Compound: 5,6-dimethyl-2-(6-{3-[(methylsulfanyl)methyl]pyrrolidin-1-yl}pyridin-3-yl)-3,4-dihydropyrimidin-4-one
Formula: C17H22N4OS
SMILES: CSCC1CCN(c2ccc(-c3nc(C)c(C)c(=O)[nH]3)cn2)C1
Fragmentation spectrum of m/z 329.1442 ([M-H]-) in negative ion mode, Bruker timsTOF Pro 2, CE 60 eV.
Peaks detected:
+++ (>30%): [227.094 [C12H11N4O-],239.094 [C13H11N4O-],267.126 [C15H15N4O-]]
++ (5-30%): [186.068,199.074 [C11H9N3O-],200.082 [C11H10N3O-],213.085,225.078 [C12H9N4O-],251.094 [C14H11N4O-],253.110 [C14H13N4O-],265.110 [C15H13N4O-]]
+ (<5%): [212.084 [C12H10N3O-],214.095,226.097 [C13H12N3O-],241.110 [C13H13N4O-],252.102 [C14H12N4O-],281.141 [C16H17N4O-]]
